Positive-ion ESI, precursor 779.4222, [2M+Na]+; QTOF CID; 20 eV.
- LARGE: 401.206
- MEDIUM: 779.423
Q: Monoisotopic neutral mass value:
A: 378.2168
Q: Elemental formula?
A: C21H26N6O
